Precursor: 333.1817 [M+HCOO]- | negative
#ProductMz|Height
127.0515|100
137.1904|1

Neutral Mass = 288.1838
Formula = C17H24N2O2
Precursor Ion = C18H25N2O4-
Groups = amide
Smiles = C1CC=CCC1NC(=O)C1CC1C(=O)NC1CC=CCC1
Instrument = Bruker timsTOF Pro 2
Collision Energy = 40 eV
Ccs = 186.7
